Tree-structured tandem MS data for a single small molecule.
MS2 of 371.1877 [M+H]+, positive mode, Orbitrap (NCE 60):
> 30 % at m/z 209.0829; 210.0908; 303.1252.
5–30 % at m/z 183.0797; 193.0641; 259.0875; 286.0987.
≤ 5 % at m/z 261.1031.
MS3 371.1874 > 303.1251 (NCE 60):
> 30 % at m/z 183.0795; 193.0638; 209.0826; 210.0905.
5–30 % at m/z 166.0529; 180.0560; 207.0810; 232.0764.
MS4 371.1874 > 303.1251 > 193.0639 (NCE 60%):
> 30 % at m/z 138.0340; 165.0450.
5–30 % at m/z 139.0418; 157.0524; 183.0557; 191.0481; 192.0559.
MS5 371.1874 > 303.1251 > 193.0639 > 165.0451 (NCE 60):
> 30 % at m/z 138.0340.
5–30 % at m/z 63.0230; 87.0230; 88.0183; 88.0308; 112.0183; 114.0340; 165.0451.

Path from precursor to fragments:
C23H23N4O+ -(C5H8)-> C18H15N4O+
{"formula": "C23H22N4O", "smiles": "C1(n2cc(-c3ccc(Oc4ccccc4)cc3)c3c(N)ncnc32)CCCC1"}
